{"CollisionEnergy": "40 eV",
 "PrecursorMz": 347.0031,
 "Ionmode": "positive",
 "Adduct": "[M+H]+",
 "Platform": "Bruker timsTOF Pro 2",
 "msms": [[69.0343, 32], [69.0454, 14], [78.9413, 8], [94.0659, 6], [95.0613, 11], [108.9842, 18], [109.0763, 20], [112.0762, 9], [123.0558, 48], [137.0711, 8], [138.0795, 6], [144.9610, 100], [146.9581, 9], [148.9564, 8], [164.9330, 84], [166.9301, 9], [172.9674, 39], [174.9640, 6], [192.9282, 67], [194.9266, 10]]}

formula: C13H12Cl2N2O3S
smiles: Cc1noc(C2CC2)c1NS(=O)(=O)c1cccc(Cl)c1Cl
name: 2,3-dichloro-N-(5-cyclopropyl-3-methyl-1,2-oxazol-4-yl)benzene-1-sulfonamide
